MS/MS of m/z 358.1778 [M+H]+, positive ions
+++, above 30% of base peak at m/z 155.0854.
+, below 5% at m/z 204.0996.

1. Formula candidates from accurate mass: C22H22F3N (+0.2 ppm), C16H24FN3O5 (+1.5 ppm), C14H26F3N3O2S (+2.1 ppm), C12H29ClN5O3P (+2.4 ppm); 28 CHNOPSFCl formulas within 5 ppm
2. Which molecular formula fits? C22H22F3N
3. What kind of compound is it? Naphthalenes
4. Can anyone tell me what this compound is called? Cinacalcet
5. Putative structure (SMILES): CC(NCCCc1cccc(C(F)(F)F)c1)c1cccc2ccccc12
6. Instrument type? Orbitrap ID-X
7. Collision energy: NCE 15
